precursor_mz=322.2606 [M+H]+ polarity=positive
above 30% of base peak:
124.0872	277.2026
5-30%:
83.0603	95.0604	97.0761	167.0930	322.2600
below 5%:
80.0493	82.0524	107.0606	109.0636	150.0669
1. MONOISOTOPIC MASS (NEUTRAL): 321.2529
2. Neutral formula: C17H31N5O
3. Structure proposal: N(CC(c1cnn(C)c1)N(C)C)C(=O)NC1CCC(C)(C)CC1
4. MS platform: Bruker timsTOF Pro 2
5. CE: stepped 20/40/60 eV
6. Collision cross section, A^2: 190.4
